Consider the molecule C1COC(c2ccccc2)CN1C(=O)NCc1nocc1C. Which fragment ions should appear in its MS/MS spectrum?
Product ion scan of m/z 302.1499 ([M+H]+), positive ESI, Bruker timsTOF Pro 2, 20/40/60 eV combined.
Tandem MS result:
164.108, 1.00
190.087, 0.37
302.151, 0.26
91.055, 0.10
103.055, 0.09
113.071, 0.09
119.073, 0.08
120.081, 0.07
96.045, 0.07
118.066, 0.07
144.081, 0.07
CCS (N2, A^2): 172.9
